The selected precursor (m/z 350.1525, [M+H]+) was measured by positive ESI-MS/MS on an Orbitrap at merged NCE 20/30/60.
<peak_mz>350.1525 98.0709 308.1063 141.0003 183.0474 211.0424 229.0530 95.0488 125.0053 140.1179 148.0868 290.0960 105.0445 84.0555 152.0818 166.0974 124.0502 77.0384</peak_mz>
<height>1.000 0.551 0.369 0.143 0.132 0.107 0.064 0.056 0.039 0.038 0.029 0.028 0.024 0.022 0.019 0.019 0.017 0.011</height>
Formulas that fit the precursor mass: C10H26ClFN5O3P (+1.8 ppm), C17H23N3O3S (-2.3 ppm), C11H22F3N3O6 (-2.4 ppm); 33 CHNOPSFCl formulas within 5 ppm
Formula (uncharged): C17H23N3O3S
Annotate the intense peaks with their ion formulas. 308.1063 C14H18N3O3S+, 211.0424 C10H11O3S+, 183.0474 C9H11O2S+, 141.0003 C6H5O2S+, 140.1179 C7H14N3+, 125.0053 C6H5OS+, 98.0709 C4H8N3+
Neutral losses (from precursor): C3H6 (propene) to 308.1063
2D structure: Cc1cc(NC(=O)CCCS(=O)(=O)c2ccccc2)n(C(C)C)n1
